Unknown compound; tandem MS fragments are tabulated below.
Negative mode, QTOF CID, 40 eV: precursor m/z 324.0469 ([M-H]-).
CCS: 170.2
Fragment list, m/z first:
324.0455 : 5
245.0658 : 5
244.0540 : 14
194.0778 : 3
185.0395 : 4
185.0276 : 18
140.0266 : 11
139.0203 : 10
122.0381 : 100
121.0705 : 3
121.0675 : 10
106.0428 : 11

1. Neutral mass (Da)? 325.0539
2. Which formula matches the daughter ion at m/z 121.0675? C8H9O-
3. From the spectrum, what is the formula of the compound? C15H16ClNO3S
4. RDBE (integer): 8
5. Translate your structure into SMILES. COc1ccc(C)cc1S(=O)(=O)Nc1cc(Cl)ccc1C
6. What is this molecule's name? N-(5-chloro-2-methylphenyl)-2-methoxy-5-methylbenzene-1-sulfonamide
